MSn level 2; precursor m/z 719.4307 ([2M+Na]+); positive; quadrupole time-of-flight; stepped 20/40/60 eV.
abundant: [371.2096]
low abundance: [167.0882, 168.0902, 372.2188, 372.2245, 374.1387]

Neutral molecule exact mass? 348.2202. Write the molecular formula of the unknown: C23H28N2O. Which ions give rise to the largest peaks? 371.2096 C23H28N2NaO+. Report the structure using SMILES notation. Cc1ccc(C(=O)N2CCC(NC3CCc4ccccc4C3)CC2)cc1.
